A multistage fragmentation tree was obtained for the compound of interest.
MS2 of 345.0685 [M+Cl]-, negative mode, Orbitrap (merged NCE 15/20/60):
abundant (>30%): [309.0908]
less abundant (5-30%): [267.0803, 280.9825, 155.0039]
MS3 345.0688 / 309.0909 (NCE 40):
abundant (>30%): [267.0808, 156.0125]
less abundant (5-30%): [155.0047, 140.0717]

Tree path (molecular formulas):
C14H18ClN2O4S-, minus ClH gives C14H17N2O4S-
{"formula": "C14H18N2O4S", "smiles": "COC(=O)c1csc(NC(=O)C2(C)CCN(C(C)=O)C2)c1"}
